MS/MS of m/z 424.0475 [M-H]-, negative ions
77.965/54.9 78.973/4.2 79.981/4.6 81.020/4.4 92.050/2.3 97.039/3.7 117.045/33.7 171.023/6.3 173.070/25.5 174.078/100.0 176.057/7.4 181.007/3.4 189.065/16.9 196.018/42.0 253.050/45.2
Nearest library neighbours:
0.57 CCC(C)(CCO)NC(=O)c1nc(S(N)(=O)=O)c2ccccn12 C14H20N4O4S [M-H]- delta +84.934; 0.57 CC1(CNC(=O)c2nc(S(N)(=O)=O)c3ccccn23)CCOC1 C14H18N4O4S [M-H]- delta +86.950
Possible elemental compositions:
C11H17Cl2N9O3S (-1.0 ppm), C15H13F2N7O2S2 (+1.8 ppm), C20H16ClF3NO2P (-2.7 ppm), C14H24Cl2F2NO3PS (-2.8 ppm), C16H16ClN5O5S (-3.0 ppm); 126 CHNOPSFCl formulas within 5 ppm
What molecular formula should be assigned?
C15H13F2N7O2S2
What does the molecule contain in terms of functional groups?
aniline nitrogen; sulfonamide; benzene ring; aryl fluoride
SMILES:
Nc1nc(Nc2ccc(S(N)(=O)=O)cc2)nn1C(=S)Nc1c(F)cccc1F
What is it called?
Cdk1/2 Inhibitor III
MS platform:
Orbitrap ID-X
CE:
NCE 60
